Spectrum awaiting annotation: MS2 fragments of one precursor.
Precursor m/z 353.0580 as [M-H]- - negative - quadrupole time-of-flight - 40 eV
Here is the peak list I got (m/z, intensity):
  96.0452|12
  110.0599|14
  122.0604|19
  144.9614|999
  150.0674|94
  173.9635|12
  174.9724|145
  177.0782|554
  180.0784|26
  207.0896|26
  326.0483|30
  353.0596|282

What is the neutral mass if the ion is [M-H]-? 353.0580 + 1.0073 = 354.0653 Da.
Formula: C15H16Cl2N4O2, +0.7 ppm, RDBE 9 (one of 141 candidates at 10 ppm).
Here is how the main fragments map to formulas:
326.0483 C14H14Cl2N3O2-, loss of hydrogen cyanide (CHN)
177.0782 C8H9N4O-, loss of C7H6Cl2O
174.9724 C7H5Cl2O-, loss of C8H10N4O
150.0674 C7H8N3O-, loss of C8H7Cl2NO
144.9614 C6H3Cl2-, loss of C9H12N4O2
Substructures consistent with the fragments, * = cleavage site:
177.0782 *C1CCN(C(=O)c2c[nH]nn2)CC1
174.9724 *OCc1ccc(Cl)c(Cl)c1
144.9614 *c1ccc(Cl)c(Cl)c1
Spectrum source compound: O=C(c1c[nH]nn1)N1CCC(OCc2ccc(Cl)c(Cl)c2)CC1, C15H16Cl2N4O2.
